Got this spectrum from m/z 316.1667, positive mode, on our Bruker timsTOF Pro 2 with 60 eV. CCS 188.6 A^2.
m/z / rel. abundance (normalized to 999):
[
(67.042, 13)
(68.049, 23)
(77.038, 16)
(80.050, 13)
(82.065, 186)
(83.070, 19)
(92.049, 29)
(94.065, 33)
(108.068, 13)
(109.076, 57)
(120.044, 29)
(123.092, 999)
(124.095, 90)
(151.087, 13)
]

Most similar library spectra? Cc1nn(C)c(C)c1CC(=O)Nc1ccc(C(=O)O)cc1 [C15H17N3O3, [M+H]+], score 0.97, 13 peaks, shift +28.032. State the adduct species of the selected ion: [M+H]+. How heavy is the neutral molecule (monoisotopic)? 315.1583. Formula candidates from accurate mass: C16H26ClNO3 (-2.2 ppm), C17H21N3O3 (+3.6 ppm), C14H25ClF3NO (+5.5 ppm), C14H25N3O3S (-7.1 ppm); 33 CHNOPSFCl formulas within 10 ppm. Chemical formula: C17H21N3O3. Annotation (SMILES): CCOC(=O)c1ccc(NC(=O)Cc2c(C)nn(C)c2C)cc1.
